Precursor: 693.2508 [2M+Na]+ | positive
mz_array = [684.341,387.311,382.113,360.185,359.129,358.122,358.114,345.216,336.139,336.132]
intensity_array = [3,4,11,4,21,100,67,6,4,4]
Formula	C16H21N3O3S
Instrument	Bruker timsTOF Pro 2
Collision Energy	20 eV
Ccs	261.7
